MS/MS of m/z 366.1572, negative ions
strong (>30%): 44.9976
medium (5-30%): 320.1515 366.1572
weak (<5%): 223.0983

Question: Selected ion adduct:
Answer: [M+HCOO]-
Question: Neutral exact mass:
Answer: 321.1590
Question: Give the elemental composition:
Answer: C18H19N5O
Question: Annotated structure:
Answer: O=C(NCc1ccc(-n2cnc3ccccc32)nc1)NC1CCC1
Question: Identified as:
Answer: 1-{[6-(1H-1,3-benzodiazol-1-yl)pyridin-3-yl]methyl}-3-cyclobutylurea
Question: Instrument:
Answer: Orbitrap ID-X
Question: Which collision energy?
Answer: NCE 15%
